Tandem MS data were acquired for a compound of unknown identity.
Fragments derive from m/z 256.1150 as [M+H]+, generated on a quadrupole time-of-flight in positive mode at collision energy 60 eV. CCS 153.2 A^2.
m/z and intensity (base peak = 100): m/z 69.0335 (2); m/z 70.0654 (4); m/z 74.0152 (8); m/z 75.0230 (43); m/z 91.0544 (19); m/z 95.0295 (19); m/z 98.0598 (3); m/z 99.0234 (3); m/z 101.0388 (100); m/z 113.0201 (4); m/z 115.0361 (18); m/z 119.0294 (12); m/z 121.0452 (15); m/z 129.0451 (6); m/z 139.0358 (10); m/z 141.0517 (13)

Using [M+H]+, the arithmetic 256.1150 - 1.0073 gives 255.1077 Da for M.
10 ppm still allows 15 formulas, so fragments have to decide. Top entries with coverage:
C13H15F2NO2 +2.5 ppm, 97%
C13H18FNOS -6.2 ppm, 81%
C16H14FNO +7.0 ppm, 82%
Peak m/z 115.0361 is consistent with C6H5F2+, a subformula of C13H15F2NO2 but not of C16H14FNO.
Fragment-based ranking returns C13H15F2NO2; error = +2.5 ppm, RDBE = 6.
Formulas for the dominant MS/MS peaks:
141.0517 C8H7F2+, loss of C5H9NO2
121.0452 C8H6F+, loss of C5H10FNO2
115.0361 C6H5F2+, loss of C7H11NO2
101.0388 C8H5+, loss of C5H11F2NO2
95.0295 C6H4F+, loss of C7H12FNO2
91.0544 C7H7+, loss of C6H9F2NO2; benzyl/tropylium
75.0230 C6H3+, loss of C7H13F2NO2
Bond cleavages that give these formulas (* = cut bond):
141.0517 *C(C)c1ccc(F)c(F)c1
115.0361 *c1ccc(F)c(F)c1
Best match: CC(c1ccc(F)c(F)c1)N1CCC(C(=O)O)C1 [C13H15F2NO2]
